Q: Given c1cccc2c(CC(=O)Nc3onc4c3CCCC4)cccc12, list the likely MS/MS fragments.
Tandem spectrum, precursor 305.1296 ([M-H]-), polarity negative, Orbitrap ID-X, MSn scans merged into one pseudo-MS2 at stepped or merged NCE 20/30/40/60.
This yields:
productMz <- c(41.9981, 137.0719, 141.0708, 166.0662, 167.0502, 262.1237, 305.1297)
rel_int <- c(6, 21, 100, 20, 20, 8, 52)
label <- c("CNO-", "C7H9N2O-", "C11H9-", "C12H8N-", "C12H7O-", NA, "C19H17N2O2-")
